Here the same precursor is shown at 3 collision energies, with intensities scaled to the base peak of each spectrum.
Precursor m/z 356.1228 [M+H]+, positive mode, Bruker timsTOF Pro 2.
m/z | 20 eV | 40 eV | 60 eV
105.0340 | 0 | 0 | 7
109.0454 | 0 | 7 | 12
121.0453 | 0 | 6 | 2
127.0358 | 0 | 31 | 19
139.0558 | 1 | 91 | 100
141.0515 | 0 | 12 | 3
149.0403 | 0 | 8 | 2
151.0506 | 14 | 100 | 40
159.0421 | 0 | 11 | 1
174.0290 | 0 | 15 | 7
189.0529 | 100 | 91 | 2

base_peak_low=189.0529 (C9H8F3O+); base_peak_high=139.0558 (C8H8FO+)
List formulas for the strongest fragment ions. 189.0529 C9H8F3O+; 159.0421 C8H6F3+; 151.0506 C7H7N2O2+; 141.0515 C8H7F2+; 139.0558 C8H8FO+
What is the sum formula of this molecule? C16H16F3N3O3
Structure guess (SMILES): n12nc(C(=O)NC(c3ccc(OC)c(F)c3)C(F)F)cc1OCCC2
